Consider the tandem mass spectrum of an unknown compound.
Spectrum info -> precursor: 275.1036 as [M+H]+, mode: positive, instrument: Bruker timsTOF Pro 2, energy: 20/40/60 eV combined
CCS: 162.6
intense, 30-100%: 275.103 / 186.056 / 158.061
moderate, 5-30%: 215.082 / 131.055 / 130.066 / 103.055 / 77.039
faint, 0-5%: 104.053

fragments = 215.082 C12H11N2O2+; 186.056 C11H8NO2+; 158.061 C10H8NO+; 130.066 C9H8N+; 77.039 C6H5+
formula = C14H14N2O4
smiles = COC(=O)CNC(=O)c1ccc(-c2ccco2)nc1C
